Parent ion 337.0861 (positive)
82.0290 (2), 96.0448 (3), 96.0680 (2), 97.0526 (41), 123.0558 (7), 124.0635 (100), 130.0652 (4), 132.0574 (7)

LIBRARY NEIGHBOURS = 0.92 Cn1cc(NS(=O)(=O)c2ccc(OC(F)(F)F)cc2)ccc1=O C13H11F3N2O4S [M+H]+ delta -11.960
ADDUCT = [M+H]+
FORMULA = C15H16N2O5S
PRECURSOR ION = C15H17N2O5S+
FRAGMENTS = 132.0574 C9H8O+, 124.0635 C6H8N2O+, 123.0558 C6H7N2O+, 96.0448 C5H6NO+
RDBE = 9
SMILES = Cc1cc(C)c(S(=O)(=O)Nc2ccc(=O)n(C)c2)cc1C(=O)O
INSTRUMENT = Bruker timsTOF Pro 2
COLLISION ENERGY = 40 eV
CCS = 174.7
